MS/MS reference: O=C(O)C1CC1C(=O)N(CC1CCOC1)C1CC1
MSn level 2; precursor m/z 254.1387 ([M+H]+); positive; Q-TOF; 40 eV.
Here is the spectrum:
strong (>30%): 113.0236 [C5H5O3+]
medium (5-30%): 97.0288 [C5H5O2+] 85.0288 [C4H5O2+] 72.0812 [C4H10N+] 95.0131 [C5H3O2+] 70.0655 [C4H8N+] 152.0709 [C8H10NO2+] 83.0494 [C5H7O+]
